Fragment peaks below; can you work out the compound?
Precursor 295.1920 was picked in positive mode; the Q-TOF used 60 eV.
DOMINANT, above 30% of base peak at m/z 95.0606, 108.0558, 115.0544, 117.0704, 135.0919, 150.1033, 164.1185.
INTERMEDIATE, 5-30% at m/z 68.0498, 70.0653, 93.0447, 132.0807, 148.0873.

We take [M+H]+, so the intact neutral weighs 295.1920 - 1.0073 = 294.1847 Da.
15 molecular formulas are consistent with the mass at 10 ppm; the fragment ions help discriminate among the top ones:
C18H22N4 +0.9 ppm, 100%
C8H20F2N10 +2.3 ppm, 59%
C15H23FN4O -2.9 ppm, 100%
C17H27ClN2 -5.3 ppm, 68%
C17H26O4 +5.5 ppm, 39%
Tied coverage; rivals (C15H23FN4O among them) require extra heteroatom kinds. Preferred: C18H22N4, +0.9 ppm, RDBE 10.
Main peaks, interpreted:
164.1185 C9H14N3+, loss of C9H9N
150.1033 C8H12N3+, loss of C10H11N
117.0704 C9H9+, loss of C9H14N4
115.0544 C9H7+, loss of C9H16N4
108.0558 C5H6N3+, loss of C13H17N
95.0606 C5H7N2+, loss of C13H16N2
68.0498 C4H6N+, loss of C14H17N3
Pieces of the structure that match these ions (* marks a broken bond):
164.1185 *Cc1cnc(N2CCCC2)nc1
150.1033 *c1cnc(N2CCCC2)nc1
117.0704 *C1CCc2ccccc21
115.0544 *C1CCc2ccccc21
Pretty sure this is c1ccc2c(c1)CCC2NCc1cnc(N2CCCC2)nc1 - formula checks out as C18H22N4.
